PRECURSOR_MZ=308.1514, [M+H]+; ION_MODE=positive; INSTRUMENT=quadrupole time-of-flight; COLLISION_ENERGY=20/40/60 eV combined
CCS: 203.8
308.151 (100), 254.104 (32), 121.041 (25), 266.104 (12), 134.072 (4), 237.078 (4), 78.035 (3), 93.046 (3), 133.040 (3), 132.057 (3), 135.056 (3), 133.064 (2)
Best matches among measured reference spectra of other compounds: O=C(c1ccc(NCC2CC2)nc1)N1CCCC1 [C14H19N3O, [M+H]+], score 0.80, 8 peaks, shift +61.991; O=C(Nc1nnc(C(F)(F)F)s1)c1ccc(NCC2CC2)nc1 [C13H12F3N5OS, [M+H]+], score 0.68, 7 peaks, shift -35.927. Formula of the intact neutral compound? C17H17N5O. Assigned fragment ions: 266.104 C14H12N5O+; 254.104 C13H12N5O+; 237.078 C13H9N4O+; 134.072 C7H8N3+; 133.040 C7H5N2O+; 121.041 C6H5N2O+; 93.046 C5H5N2+; 78.035 C5H4N+. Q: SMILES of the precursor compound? O=C(Nc1ccc2nc[nH]c2c1)c1ccc(NCC2CC2)nc1. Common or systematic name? N-(1H-1,3-benzodiazol-6-yl)-6-[(cyclopropylmethyl)amino]pyridine-3-carboxamide.
